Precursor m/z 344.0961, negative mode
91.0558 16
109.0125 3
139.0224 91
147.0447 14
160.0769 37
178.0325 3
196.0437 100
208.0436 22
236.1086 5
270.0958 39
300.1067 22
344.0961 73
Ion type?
[M-H]-
Suggest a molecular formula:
C18H19NO4S
What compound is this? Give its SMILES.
CN(C(=O)c1cc2c(s1)CCOC2)C(Cc1ccccc1)C(=O)O
Instrument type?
Bruker timsTOF Pro 2
Energy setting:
20 eV
Collision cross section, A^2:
184.2
